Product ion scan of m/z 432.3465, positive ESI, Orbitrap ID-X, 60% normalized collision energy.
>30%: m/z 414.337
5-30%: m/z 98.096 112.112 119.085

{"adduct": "[M+H]+", "candidate_formulas": "C22H46ClN5O (+0.3 ppm), C21H46N5O2P (+0.7 ppm), C27H45NO3 (-1.7 ppm), C20H42FN7O2 (+1.9 ppm), C25H44F3NO (+4.0 ppm); 9 CHNOPSFCl formulas within 5 ppm", "formula": "C27H45NO3", "fragments": "414.337 C27H44NO2+; 119.085 C9H11+; 112.112 C7H14N+; 98.096 C6H12N+", "neutral_losses": "H2O (water) to 414.337", "rdbe": "6", "name": "Peimine", "smiles": "CC1CCC2N(C1)CC1C3CC4C(CC(O)C5CC(O)CCC54C)C3CCC1C2(C)O", "main_genus": "Fritillaria"}
